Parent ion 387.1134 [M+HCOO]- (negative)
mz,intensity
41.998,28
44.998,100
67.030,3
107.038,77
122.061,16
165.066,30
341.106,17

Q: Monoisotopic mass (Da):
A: 342.1150
Q: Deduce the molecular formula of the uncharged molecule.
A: C17H18N4O2S
Q: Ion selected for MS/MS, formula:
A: C18H19N4O4S-
Q: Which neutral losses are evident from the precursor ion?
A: CH2O2 (formic acid from the adduct) to 341.106
Q: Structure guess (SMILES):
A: COc1ccccc1NC(=O)NCC(c1cccs1)n1cccn1
Q: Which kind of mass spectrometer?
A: Orbitrap ID-X, MSn scans merged into one pseudo-MS2
Q: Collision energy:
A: merged NCE 15/20/40/60
